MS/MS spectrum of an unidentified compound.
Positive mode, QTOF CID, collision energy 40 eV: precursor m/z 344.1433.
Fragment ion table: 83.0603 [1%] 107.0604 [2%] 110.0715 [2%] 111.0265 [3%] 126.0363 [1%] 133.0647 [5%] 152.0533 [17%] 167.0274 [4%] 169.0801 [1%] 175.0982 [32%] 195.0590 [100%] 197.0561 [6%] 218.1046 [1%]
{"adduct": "[M+H]+", "neutral_mass": "343.1354", "precursor_ion": "C18H22N3O2S+", "fragments": "195.0590 C9H11N2OS+; 167.0274 C7H7N2OS+; 152.0533 C8H10NS+; 133.0647 C9H9O+; 111.0265 C6H7S+", "formula": "C18H21N3O2S", "rdbe": "10", "groups": "alcohol, urea, benzene ring, thiazole", "smiles": "Cc1nc2c(s1)C(NC(=O)NC1c3ccccc3CC1O)CCC2"}
